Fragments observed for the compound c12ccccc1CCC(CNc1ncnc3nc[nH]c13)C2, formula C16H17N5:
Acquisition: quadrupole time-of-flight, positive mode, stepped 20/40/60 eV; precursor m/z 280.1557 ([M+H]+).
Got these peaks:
- 91.054;19% C7H7+
- 103.055;3% C8H7+
- 105.070;11% C8H9+
- 115.054;14% C9H7+
- 117.070;25% C9H9+
- 119.036;10% C5H3N4+
- 128.062;5% C10H8+
- 129.070;7% C10H9+
- 130.078;10% C10H10+
- 136.062;27% C5H6N5+
- 143.086;4% C11H11+
- 145.102;19% C11H13+
- 280.156;100% C16H18N5+
CCS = 161.3
